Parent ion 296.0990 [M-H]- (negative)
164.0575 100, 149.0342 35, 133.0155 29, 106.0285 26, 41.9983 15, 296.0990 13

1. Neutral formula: C11H15N5O5
2. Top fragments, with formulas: 164.0575 C6H6N5O-, 149.0342 C5H3N5O-, 133.0155 C5HN4O-
3. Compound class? Nucleosides, nucleotides, and analogues / Purine nucleosides
4. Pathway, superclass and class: Carbohydrates; Nucleosides; Purine nucleos(t)ides
5. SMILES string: COc1nc(N)c2ncn(C3OC(CO)C(O)C3O)c2n1
6. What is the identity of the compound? Spongosine
7. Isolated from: Vibrio harveyi
8. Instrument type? Orbitrap ID-X, MSn scans merged into one pseudo-MS2
9. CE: NCE 20/30/40/60 merged
